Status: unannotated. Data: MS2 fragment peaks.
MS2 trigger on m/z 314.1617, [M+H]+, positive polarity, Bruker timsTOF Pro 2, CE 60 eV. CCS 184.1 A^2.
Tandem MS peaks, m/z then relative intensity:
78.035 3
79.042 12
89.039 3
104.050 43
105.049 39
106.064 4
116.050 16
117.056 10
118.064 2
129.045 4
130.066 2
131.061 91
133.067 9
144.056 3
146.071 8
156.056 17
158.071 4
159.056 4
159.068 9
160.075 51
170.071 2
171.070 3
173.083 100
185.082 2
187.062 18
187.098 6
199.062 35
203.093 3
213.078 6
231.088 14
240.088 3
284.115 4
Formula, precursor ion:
C16H20N5O2+
Top-ranked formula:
C16H19N5O2
Structure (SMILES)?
CCC(C)(C#N)C(=O)Nc1cc(-c2cccnc2)nn1CCO
Proposed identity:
2-cyano-N-[1-(2-hydroxyethyl)-3-(pyridin-3-yl)-1H-pyrazol-5-yl]-2-methylbutanamide
